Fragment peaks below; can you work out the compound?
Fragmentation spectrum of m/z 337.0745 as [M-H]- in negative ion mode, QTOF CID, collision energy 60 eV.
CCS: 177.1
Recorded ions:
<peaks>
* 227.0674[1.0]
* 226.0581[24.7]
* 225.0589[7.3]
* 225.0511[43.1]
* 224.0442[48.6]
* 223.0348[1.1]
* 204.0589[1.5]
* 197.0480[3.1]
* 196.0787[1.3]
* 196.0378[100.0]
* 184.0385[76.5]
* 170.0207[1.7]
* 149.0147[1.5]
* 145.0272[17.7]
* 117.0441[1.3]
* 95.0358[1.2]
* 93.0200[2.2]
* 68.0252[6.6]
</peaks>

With [M-H]- as the ion type, we get M = 337.0745 + 1.0073 = 338.0818.
Only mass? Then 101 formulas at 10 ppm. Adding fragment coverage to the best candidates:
C11H19ClN4O4S +0.7 ppm, 100%
C10H19N4O5PS +1.2 ppm, 100%
C15H13F3N4S +1.4 ppm, 100%
In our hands C15H13F3N4S and C11H19ClN4O4S covered the product ions equally; we went with C15H13F3N4S (+1.4 ppm, RDBE 10).
Interpretation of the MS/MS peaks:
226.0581 C10H7F3N3-, loss of C5H5NS
224.0442 C10H5F3N3-, loss of C5H7NS
184.0385 C9H5F3N-, loss of C6H7N3S
145.0272 C7H4F3-, loss of C8H8N4S
68.0252 C2H2N3-, loss of C13H10F3NS
These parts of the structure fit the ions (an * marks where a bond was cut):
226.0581 *C(c1cccc(C(F)(F)F)c1)c1nnc[nH]1
224.0442 *C(c1cccc(C(F)(F)F)c1)c1nnc[nH]1
184.0385 *CNC(*)c1cccc(C(F)(F)F)c1
145.0272 *c1cccc(C(F)(F)F)c1
So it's FC(F)(F)c1cccc(C(NCc2ccsc2)c2nnc[nH]2)c1, which fits C15H13F3N4S.
